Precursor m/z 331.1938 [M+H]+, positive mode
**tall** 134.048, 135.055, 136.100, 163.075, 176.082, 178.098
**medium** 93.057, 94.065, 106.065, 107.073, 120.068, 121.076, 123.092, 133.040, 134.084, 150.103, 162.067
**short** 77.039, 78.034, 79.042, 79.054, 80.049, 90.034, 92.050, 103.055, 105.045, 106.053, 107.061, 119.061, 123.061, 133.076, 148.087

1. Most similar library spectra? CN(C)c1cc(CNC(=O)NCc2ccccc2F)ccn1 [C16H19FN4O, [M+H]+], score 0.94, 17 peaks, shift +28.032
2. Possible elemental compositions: C10H25ClF2N8 (+2.0 ppm), C16H28FN2O2P (-2.2 ppm), C18H23FN4O (+2.8 ppm), C10H27FN6O3S (+4.8 ppm), C13H23F5N4 (+6.8 ppm); 28 CHNOPSFCl formulas within 10 ppm
3. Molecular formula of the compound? C18H23FN4O
4. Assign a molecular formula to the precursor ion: C18H24FN4O+
5. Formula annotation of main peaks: 178.098 C9H12N3O+, 176.082 C9H10N3O+, 163.075 C8H9N3O+, 162.067 C8H8N3O+, 136.100 C8H12N2+, 135.055 C7H7N2O+, 134.048 C7H6N2O+, 121.076 C7H9N2+
6. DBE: 9
7. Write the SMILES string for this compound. CC(c1ccccc1F)N(C)C(=O)NCc1ccnc(N(C)C)c1
8. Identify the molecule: 3-{[2-(dimethylamino)pyridin-4-yl]methyl}-1-[1-(2-fluorophenyl)ethyl]-1-methylurea
9. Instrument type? Bruker timsTOF Pro 2
10. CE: 60 eV
11. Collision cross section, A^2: 180.4
